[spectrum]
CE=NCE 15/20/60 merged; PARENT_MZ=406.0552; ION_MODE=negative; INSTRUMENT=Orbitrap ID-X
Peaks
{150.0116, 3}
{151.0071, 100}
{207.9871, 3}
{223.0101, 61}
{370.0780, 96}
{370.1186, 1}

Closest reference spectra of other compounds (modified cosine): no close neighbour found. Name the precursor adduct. [M+Cl]-. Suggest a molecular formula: C19H18ClN3OS. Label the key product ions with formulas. 370.0780 C19H17ClN3OS-, 223.0101 C10H8ClN2S-. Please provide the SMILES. O=C(Cc1csc(Nc2cccc(Cl)c2)n1)NCCc1ccccc1.
